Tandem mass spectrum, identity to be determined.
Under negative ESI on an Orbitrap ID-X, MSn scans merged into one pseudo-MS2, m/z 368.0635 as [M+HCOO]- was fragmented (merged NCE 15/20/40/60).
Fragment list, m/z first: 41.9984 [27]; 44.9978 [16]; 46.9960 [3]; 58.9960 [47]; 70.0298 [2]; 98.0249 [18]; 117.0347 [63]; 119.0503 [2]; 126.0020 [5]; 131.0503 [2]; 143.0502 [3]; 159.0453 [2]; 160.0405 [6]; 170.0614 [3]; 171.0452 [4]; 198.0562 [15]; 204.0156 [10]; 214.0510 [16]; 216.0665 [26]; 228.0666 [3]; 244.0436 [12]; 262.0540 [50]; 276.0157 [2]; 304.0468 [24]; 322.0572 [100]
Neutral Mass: 323.0650
Precursor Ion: C16H18NO5S2-
Neutral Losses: CH2O2 (formic acid from the adduct) to 322.0572
Formula: C15H17NO3S2
Rdbe: 8
Groups: amide; alcohol; thioether; benzene ring; furan
Smiles: c1cccc2cc(C(=O)NCC3(O)CSCCSC3)oc12
